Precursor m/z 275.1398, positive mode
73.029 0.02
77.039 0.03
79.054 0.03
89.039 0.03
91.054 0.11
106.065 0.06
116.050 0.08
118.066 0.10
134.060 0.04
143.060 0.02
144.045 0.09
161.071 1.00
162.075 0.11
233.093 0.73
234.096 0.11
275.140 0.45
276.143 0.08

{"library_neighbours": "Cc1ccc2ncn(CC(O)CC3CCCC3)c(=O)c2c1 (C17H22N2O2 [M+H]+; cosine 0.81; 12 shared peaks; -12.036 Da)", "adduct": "[M+H]+", "neutral_mass": "274.1317", "candidate_formulas": "C7H20ClFN6O2 (+1.8 ppm), C15H18N2O3 (+2.8 ppm), C11H22F3O2P (+5.7 ppm); 19 CHNOPSFCl formulas within 10 ppm", "formula": "C15H18N2O3", "fragments": "233.093 C12H13N2O3+; 161.071 C9H9N2O+; 144.045 C9H6NO+", "smiles": "Cc1cccc2c(=O)n(CCC(=O)OC(C)C)cnc12", "instrument": "Bruker timsTOF Pro 2", "collision_energy": "20/40/60 eV combined", "ccs": "164.4"}
